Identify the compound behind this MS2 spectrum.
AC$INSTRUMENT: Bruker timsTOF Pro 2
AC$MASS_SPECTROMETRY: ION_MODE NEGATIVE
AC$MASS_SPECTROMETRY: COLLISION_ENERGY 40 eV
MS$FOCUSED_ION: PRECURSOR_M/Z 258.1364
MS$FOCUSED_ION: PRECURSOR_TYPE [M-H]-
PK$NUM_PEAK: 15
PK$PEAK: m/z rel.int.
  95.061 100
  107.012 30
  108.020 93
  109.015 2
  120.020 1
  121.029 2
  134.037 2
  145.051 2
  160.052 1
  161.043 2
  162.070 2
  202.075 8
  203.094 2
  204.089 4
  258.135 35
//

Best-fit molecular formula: C13H17N5O
Deduced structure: Cc1cc(C(=O)Nc2ccnn2CC2CC2)n(C)n1
